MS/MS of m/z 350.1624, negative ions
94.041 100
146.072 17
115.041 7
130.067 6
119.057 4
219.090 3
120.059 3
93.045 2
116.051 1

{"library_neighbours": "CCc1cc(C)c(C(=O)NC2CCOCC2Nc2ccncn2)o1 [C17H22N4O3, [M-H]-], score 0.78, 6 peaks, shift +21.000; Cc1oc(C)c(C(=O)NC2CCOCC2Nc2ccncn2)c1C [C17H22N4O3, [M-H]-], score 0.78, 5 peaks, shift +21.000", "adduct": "[M-H]-", "candidate_formulas": "C19H21N5O2 (+0.4 ppm), C19H29NOS2 (+1.8 ppm), C11H26ClN9S (-6.7 ppm), C12H26N5O5P (+7.2 ppm), C14H19F2N9 (-9.9 ppm); 40 CHNOPSFCl formulas within 10 ppm", "formula": "C19H21N5O2", "fragments": "219.090 C10H11N4O2-, 146.072 C8H8N3-, 130.067 C9H8N-, 115.041 C8H5N-, 94.041 C4H4N3-", "smiles": "Cn1ccc2c(C(=O)NC3CCOCC3Nc3ccncn3)cccc21", "instrument": "Bruker timsTOF Pro 2", "collision_energy": "60 eV", "ccs": "190.1"}
